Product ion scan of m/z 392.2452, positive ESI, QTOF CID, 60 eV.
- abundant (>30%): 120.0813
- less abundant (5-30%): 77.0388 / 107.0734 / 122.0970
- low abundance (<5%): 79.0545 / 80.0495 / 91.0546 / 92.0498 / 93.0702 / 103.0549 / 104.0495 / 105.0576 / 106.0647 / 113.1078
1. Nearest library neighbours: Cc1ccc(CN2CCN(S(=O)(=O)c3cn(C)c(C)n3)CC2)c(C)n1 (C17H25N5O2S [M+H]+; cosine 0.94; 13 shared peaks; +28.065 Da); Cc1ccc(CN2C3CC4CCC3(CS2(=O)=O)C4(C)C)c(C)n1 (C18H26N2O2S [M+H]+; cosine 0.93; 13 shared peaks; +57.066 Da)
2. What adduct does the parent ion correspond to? [M+H]+
3. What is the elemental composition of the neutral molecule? C23H29N5O
4. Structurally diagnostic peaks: 77.0388 = phenyl
5. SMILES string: Cc1ccc(-c2noc(C(C)N3CCN(Cc4ccc(C)nc4C)CC3)n2)cc1
